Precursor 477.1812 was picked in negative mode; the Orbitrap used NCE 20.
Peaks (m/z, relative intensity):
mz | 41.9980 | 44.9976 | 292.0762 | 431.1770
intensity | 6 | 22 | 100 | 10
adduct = [M+HCOO]-
neutral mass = 432.1831
precursor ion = C22H29N4O6S-
formula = C21H28N4O4S
groups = amide; sulfonamide; benzene ring; piperidine
smiles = n1nc(-c2ccc(S(=O)(=O)N3CCCCC3)cc2)oc1C(=O)NC1CCCCCC1
name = N-CYCLOHEPTYL-5-[4-(PIPERIDINE-1-SULFONYL)PHENYL]-1,3,4-OXADIAZOLE-2-CARBOXAMIDE
